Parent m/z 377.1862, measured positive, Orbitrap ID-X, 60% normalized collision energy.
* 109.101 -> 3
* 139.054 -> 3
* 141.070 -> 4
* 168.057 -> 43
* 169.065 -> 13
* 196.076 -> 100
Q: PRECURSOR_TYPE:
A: [M+H]+
Q: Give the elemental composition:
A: C23H24N2O3
Q: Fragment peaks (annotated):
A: 196.076 C13H10NO+, 169.065 C12H9O+, 168.057 C12H8O+, 141.070 C11H9+
Q: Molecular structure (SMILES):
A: N1(CNc2ccc3c(c2)oc2ccccc23)C(=O)C2CCC(C)(C1=O)C2(C)C
